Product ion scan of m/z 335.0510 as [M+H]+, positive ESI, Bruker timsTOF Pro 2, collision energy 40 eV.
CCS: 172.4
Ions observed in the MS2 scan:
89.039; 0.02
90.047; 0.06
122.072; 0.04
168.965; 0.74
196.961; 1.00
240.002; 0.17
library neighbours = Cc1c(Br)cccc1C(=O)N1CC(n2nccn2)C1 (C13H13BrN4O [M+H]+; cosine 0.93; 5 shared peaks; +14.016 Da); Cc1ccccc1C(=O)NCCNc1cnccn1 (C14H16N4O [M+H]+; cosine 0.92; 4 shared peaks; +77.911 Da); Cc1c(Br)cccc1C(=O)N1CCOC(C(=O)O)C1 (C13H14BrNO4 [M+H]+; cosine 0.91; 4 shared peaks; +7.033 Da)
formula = C14H15BrN4O
smiles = C(CNc1cnccn1)NC(=O)c1cc(Br)ccc1C
